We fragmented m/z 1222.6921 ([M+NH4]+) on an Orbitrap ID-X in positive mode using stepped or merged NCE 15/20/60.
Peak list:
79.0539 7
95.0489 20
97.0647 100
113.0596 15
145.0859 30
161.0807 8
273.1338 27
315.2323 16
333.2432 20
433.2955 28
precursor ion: C60H104NO24+
fragments: 433.2955 C26H41O5+; 333.2432 C21H33O3+; 97.0647 C6H9O+
formula: C60H100O24
rdbe: 11
class: Steroidal glycosides
groups: ester; alcohol; methoxy; glycoside; steroid-type tetracycle
smiles: CC=C(C)C(=O)OC(C)C1CCC2(O)C3CCC4CC(OC5CC(OC)C(OC6CC(OC)C(OC7CC(OC)C(OC8OC(C)C(OC9OC(CO)C(O)C(O)C9O)C(OC)C8O)C(C)O7)C(C)O6)C(C)O5)CCC4(C)C3C(O)C(O)C12C
